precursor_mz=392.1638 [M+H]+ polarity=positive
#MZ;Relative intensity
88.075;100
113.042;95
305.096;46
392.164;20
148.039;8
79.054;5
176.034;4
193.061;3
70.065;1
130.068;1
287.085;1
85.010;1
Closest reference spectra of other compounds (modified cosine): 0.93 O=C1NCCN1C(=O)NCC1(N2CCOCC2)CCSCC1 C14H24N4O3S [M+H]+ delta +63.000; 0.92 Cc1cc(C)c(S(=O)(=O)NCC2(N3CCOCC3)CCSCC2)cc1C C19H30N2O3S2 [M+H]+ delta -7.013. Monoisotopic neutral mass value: 391.1566. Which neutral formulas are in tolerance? C19H25N3O4S (-0.1 ppm), C14H20F3N7O3 (-3.7 ppm), C20H26NO5P (+4.3 ppm); 57 CHNOPSFCl formulas within 5 ppm. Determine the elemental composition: C19H25N3O4S. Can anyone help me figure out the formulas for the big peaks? 305.096 C15H17N2O3S+, 113.042 C6H9S+, 88.075 C4H10NO+. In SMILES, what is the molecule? O=C(Cn1c(=O)oc2ccccc21)NCC1(N2CCOCC2)CCSCC1. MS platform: Orbitrap ID-X. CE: 30% (normalized).
